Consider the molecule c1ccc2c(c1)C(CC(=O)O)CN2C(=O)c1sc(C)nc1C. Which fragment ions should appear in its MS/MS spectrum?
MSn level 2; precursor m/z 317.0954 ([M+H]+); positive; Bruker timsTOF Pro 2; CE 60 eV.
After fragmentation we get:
high (over 30%): 70.996,113.030,118.066,130.066
mid (5 to 30%): 72.003,91.055,103.055,112.022,114.037,115.055,116.055,117.058,128.050,140.017,154.066,158.060
CCS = 172.7
